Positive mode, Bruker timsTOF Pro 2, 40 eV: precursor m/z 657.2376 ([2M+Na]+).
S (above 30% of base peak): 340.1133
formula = C15H18F3NO3
